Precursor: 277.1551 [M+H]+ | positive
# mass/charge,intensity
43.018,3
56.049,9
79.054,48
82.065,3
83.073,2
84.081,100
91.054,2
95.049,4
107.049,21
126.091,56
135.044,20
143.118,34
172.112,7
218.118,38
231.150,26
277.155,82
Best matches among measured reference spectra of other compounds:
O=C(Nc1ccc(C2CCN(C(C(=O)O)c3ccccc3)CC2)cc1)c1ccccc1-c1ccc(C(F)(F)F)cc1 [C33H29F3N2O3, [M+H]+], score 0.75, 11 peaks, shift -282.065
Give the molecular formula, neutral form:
C15H20N2O3
Which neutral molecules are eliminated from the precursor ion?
CH2O2 (formic acid (or H2O + CO)) to 231.150
Any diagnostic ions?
84.081 = tetrahydropyridinium (piperidine type)
Write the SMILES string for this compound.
N1(C(C(=O)O)c2ccccc2)CCCC(NC(C)=O)C1
MS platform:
Orbitrap ID-X, MSn scans merged into one pseudo-MS2
Which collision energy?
stepped or merged NCE 20/30/40/60
